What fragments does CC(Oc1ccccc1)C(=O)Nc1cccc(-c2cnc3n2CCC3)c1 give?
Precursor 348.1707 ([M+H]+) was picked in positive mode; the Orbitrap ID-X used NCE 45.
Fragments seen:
strong (>30%): 254.1285 [C15H16N3O+]
medium (5-30%): 199.1101 [C12H13N3+] 212.1306 226.1338 [C14H16N3+] 255.1363 348.1698 [C21H22N3O2+]
weak (<5%): 211.1228
